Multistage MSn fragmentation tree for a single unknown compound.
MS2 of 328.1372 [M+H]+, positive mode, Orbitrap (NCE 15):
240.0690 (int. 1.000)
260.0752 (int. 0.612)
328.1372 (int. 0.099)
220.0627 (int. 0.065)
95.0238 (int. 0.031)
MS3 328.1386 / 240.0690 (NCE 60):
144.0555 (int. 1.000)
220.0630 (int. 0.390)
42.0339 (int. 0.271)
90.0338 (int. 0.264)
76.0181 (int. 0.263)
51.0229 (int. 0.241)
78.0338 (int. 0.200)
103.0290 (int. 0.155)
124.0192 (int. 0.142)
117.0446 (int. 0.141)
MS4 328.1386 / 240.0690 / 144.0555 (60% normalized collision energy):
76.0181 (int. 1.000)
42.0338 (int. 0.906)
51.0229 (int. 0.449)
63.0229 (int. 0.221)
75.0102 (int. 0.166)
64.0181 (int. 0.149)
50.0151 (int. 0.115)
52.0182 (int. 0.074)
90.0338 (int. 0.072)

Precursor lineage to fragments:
C14H17F3N5O+, minus C5H9F gives C9H8F2N5O+, minus CH2F2N2O gives C8H6N3+
1. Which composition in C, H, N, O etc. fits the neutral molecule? C14H16F3N5O
2. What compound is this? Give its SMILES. Cn1cc(NC(=O)c2ccnn2C2CCCC2)c(C(F)(F)F)n1
